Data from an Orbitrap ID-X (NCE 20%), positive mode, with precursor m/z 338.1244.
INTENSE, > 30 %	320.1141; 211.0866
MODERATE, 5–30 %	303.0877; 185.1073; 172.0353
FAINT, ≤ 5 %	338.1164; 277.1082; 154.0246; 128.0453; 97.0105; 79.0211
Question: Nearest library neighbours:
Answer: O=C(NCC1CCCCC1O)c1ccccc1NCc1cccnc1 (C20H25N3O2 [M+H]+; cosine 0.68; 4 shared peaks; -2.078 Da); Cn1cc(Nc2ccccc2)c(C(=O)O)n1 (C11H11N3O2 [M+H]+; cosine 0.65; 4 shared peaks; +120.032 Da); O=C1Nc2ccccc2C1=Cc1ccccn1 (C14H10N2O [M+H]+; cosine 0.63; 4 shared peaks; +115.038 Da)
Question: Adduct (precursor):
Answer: [M+H]+
Question: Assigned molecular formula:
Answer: C17H15N5O3
Question: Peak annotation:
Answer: 320.1141 C17H14N5O2+, 303.0877 C17H11N4O2+, 211.0866 C13H11N2O+
Question: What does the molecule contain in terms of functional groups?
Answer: amide, aniline nitrogen, benzene ring, pyrimidine
Question: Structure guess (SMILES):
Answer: Nc1c(C(=O)Nc2ccccc2Nc2ccccc2)[nH]c(=O)[nH]c1=O
